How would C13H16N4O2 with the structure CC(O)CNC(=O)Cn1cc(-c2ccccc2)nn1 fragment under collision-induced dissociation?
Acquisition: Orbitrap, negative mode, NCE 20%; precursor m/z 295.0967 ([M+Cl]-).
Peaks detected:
173.0717 196
187.0872 280
230.9855 492
231.1128 186
259.1189 999
